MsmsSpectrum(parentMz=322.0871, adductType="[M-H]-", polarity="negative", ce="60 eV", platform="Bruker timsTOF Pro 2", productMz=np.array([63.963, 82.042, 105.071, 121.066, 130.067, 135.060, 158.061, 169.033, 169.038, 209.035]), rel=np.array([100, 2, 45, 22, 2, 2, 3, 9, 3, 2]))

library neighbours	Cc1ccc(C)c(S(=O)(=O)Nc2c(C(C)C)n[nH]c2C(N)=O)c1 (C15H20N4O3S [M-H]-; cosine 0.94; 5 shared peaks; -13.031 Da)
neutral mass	323.0940
candidate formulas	C14H17N3O4S (+1.2 ppm), C17H14ClN5 (+1.9 ppm), C13H22ClNO4S (-4.4 ppm); 63 CHNOPSFCl formulas within 10 ppm
formula	C14H17N3O4S
smiles	Cc1ccc(C)c(S(=O)(=O)Nc2cc(C(=O)OCC)n[nH]2)c1
name	ethyl 5-(2,5-dimethylbenzenesulfonamido)-1H-pyrazole-3-carboxylate
